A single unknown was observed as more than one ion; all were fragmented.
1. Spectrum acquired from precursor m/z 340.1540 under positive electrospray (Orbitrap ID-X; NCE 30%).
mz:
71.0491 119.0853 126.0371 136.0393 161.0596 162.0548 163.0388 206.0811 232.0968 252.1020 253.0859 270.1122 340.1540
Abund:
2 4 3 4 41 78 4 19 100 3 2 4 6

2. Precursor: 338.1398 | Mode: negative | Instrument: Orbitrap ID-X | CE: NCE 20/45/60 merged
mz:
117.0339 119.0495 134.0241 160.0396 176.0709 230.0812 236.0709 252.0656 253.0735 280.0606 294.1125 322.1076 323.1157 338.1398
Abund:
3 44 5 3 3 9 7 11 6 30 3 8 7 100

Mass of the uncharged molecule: 339.1467 from 340.1540 as [M+H]+, 339.1471 from 338.1398 as [M-H]-.
1. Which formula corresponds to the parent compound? C20H21NO4
2. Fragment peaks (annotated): from the [M+H]+ precursor, 270.1122 C16H16NO3+; 232.0968 C13H14NO3+; 206.0811 C11H12NO3+; 162.0548 C9H8NO2+; 161.0596 C10H9O2+
3. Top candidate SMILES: CCCC(=O)Nc1ccc2c(c1)C(=O)CC(c1ccc(OC)cc1)O2
